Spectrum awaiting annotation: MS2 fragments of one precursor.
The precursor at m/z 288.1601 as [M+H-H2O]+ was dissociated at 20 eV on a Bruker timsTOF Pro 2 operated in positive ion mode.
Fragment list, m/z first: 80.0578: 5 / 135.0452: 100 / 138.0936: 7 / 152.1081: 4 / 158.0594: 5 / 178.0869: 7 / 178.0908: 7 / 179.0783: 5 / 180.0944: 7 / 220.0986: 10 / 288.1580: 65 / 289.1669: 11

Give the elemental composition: C17H23NO4. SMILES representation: C1(C2COCCN2C(=O)c2cccc(OC)c2)CCCC1O.
